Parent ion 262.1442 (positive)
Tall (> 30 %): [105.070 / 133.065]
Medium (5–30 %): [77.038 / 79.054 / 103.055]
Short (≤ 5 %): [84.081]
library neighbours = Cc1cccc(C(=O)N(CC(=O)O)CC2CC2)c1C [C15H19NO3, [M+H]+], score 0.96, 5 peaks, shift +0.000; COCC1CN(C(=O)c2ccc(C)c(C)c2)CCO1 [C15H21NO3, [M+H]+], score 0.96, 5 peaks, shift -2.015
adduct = [M+H]+
neutral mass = 261.1365
formula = C15H19NO3
fragments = 133.065 C9H9O+, 105.070 C8H9+, 103.055 C8H7+, 79.054 C6H7+, 77.038 C6H5+
diagnostic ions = 77.038 = phenyl
smiles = Cc1ccc(C(=O)N2CCC(C)(C(=O)O)C2)cc1C
instrument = Bruker timsTOF Pro 2
collision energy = 40 eV
ccs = 161.7
